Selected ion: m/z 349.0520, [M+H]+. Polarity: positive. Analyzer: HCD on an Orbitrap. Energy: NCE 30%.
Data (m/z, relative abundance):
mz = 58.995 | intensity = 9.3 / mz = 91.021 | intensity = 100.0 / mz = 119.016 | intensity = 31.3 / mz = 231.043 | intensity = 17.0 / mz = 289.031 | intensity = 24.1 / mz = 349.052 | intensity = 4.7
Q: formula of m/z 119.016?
C4H7O2S+
Assigned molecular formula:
C15H13ClN4O2S
What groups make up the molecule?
ester; methoxy; thioether; benzene ring; aryl chloride
Annotated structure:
COC(=O)C(C)Sc1ccc2nnc(-c3ccc(Cl)cc3)n2n1
